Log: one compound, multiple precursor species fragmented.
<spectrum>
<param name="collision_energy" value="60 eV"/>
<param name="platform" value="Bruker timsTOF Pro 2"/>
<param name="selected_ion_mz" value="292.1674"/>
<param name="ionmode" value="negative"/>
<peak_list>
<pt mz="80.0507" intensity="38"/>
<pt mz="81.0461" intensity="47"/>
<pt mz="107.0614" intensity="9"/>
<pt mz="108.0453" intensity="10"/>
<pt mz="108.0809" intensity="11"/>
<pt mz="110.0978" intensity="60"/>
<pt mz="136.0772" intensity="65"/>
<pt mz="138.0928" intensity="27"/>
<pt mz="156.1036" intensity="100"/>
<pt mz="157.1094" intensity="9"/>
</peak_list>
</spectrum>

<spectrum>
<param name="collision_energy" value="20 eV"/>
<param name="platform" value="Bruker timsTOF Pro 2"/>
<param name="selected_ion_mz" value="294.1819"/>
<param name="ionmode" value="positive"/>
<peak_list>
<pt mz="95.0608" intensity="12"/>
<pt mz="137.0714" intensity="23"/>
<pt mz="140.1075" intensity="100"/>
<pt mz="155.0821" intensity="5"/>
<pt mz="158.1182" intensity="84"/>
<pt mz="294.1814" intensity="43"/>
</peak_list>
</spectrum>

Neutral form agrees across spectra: 293.1747 from 292.1674 as [M-H]-, 293.1746 from 294.1819 as [M+H]+.
FORMULA	C15H23N3O3
FRAGMENTS	from the [M+H]+ precursor, 158.1182 C8H16NO2+; 140.1075 C8H14NO+; 137.0714 C7H9N2O+; 95.0608 C5H7N2+
SMILES	Cn1cc(CCC(=O)N2CCCCC2CCC(=O)O)cn1
